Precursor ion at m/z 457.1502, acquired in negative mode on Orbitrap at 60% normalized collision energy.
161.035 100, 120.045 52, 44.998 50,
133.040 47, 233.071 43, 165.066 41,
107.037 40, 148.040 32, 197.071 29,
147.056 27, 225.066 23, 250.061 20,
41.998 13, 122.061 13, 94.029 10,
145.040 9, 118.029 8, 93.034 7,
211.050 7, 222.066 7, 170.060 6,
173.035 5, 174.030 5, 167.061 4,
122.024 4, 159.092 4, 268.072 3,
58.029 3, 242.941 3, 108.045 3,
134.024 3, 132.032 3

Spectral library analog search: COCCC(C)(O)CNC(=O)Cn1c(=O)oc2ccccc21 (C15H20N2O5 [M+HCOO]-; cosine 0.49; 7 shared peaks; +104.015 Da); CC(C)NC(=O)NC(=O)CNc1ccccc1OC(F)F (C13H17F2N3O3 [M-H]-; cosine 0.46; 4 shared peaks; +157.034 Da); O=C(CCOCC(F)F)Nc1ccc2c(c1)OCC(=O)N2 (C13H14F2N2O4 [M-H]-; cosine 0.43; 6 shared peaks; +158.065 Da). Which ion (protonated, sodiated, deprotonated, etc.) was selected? [M+HCOO]-. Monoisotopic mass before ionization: 412.1535. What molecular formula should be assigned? C24H20N4O3. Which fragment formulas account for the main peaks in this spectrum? 225.066 C13H9N2O2-, 197.071 C12H9N2O-, 165.066 C8H9N2O2-, 161.035 C8H5N2O2-, 148.040 C8H6NO2-, 147.056 C8H7N2O-, 133.040 C7H5N2O-, 120.045 C7H6NO-. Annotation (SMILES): O=C(CN1C(=O)c2cccnc2Oc2ccccc21)NCCc1c[nH]c2ccccc12.
